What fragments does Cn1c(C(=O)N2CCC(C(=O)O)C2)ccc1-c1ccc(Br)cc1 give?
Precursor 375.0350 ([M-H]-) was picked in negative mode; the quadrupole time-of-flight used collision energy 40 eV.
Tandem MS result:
strong (>30%): 78.9178 [Br-] 233.9934 [C11H9BrN-]
medium (5-30%): 331.0445 [C16H16BrN2O-]
CCS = 191.8
